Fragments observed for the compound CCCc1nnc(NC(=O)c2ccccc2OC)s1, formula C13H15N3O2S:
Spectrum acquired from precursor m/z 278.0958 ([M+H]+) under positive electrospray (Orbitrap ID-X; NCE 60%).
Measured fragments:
m/z | 53.039 | 77.039 | 79.054 | 92.026 | 95.049 | 105.034 | 105.045 | 107.050 | 135.045
Relative | 3 | 13 | 11 | 8 | 46 | 3 | 8 | 2 | 100
ion | - | C6H5+ | C6H7+ | C6H4O+ | C6H7O+ | C7H5O+ | - | C7H7O+ | C8H7O2+
